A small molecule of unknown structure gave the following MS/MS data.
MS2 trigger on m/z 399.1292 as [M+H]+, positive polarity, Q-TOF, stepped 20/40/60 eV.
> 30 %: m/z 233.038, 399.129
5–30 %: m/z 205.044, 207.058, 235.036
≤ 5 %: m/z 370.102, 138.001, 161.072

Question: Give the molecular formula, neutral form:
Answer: C20H19FN4O2S
Question: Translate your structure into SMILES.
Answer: Cc1c(C(=O)Nc2ccc3c(c2F)CCNC3)sc2nc3n(c(=O)c12)CCC3
